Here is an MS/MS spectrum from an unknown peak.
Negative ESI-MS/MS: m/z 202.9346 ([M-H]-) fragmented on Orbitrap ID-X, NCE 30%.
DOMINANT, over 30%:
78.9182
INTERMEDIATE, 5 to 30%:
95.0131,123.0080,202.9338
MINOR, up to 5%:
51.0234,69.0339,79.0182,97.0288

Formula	C6H5BrO3
Smiles	Oc1cc(O)c(Br)c(O)c1
Name	2-bromobenzene-1,3,5-triol
